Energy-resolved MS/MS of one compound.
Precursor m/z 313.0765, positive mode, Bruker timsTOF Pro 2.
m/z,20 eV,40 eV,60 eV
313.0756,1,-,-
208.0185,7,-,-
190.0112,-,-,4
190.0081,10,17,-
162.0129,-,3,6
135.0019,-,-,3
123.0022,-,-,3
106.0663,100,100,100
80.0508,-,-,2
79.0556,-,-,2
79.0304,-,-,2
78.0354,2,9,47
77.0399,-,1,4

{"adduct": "[M+H]+", "fragments": "190.0081 C8H4N3OS+; 106.0663 C7H8N+; 78.0354 C5H4N+", "formula": "C15H12N4O2S", "smiles": "C(C)(OC(=O)c1csc(-c2cnccn2)n1)c1ccccn1"}
